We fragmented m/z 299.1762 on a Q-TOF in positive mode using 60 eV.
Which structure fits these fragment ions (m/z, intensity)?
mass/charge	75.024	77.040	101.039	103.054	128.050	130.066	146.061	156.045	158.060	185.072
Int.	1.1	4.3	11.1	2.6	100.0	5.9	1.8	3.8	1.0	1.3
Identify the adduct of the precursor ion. [M+H]+. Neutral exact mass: 298.1681. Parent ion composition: C18H23N2O2+. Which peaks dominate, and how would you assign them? 156.045 C10H6NO+, 130.066 C9H8N+, 128.050 C9H6N+, 77.040 C6H5+. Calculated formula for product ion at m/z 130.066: C9H8N+. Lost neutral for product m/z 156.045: C8H17NO. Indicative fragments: 77.040 = phenyl. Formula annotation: C18H22N2O2. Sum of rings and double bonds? 9. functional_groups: amide, methoxy, benzene ring, pyridine. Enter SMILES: COCC1CCCCN(C(=O)c2cncc3ccccc23)C1.
